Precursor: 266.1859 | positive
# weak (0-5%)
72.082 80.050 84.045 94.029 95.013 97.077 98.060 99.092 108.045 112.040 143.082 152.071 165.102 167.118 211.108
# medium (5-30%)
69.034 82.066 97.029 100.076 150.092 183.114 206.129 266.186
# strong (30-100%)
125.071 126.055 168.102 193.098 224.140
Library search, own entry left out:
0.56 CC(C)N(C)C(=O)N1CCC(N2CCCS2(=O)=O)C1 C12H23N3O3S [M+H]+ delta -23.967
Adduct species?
[M+H]+
Neutral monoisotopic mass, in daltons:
265.1790
Which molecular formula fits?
C14H23N3O2
What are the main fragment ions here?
224.140 C11H18N3O2+; 168.102 C9H14NO2+; 126.055 C6H8NO2+
Structural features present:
amide; nitrile
Report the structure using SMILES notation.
CCC(CC#N)NC(=O)C1(C(=O)N(C)C(C)C)CC1
Instrument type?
Bruker timsTOF Pro 2
CE:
stepped 20/40/60 eV
CCS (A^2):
161.6
